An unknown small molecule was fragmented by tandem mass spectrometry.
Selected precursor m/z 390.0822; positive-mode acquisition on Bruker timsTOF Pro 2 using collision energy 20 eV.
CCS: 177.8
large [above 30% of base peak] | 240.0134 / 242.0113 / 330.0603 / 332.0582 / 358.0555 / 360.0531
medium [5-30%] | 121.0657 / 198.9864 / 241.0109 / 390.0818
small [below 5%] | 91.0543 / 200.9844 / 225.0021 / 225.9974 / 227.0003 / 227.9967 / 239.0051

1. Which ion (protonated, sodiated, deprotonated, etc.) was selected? [M+H]+
2. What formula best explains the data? C18H20BrN3O2
3. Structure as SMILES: n1cc(Br)ccc1N1CCN(C(=O)C(OC)c2ccccc2)CC1
